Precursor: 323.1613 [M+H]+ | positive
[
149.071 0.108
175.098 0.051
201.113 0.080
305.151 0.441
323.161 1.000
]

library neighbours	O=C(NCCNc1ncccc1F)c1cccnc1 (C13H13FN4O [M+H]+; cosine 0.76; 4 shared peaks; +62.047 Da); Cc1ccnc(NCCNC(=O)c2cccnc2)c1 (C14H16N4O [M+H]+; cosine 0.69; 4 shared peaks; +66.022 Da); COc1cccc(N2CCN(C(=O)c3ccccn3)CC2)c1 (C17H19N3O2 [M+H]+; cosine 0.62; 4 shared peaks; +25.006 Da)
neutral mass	322.1542
candidate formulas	C17H18N6O (-0.6 ppm), C15H27ClO5 (-2.1 ppm), C16H22N2O5 (+3.6 ppm), C14H19FN6O2 (-4.1 ppm); 20 CHNOPSFCl formulas within 5 ppm
formula	C17H18N6O
fragments	305.151 C17H17N6+, 201.113 C11H13N4+, 175.098 C9H11N4+, 149.071 C8H9N2O+
neutral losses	H2O (water) to 305.151
smiles	Cc1nc(NCCNC(=O)c2ccccn2)cc(-n2cccc2)n1
instrument	Orbitrap ID-X
collision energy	NCE 20
